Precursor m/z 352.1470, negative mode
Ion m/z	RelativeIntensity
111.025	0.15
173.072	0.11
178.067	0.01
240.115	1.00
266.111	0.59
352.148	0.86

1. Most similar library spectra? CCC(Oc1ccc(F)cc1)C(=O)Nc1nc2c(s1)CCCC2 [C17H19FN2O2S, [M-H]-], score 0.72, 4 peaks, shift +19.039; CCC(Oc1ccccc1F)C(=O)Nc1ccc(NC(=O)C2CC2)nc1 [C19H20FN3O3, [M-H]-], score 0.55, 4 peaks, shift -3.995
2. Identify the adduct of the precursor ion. [M-H]-
3. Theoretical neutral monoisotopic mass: 353.1540
4. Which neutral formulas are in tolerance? C20H20FN3O2 (+0.9 ppm), C22H24ClNO (-1.0 ppm), C15H23F4N3S (-1.7 ppm), C14H26Cl2FN5 (-1.8 ppm), C10H24N7O5P (-9.6 ppm); 52 CHNOPSFCl formulas within 10 ppm
5. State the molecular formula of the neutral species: C20H20FN3O2
6. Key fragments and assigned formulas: 240.115 C14H14N3O-, 111.025 C6H4FO-
7. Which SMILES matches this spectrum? Cc1cnn(-c2ccccc2)c1NC(=O)C(C)(C)Oc1ccc(F)cc1
8. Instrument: Bruker timsTOF Pro 2
9. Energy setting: 20 eV
10. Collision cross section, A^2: 181.5
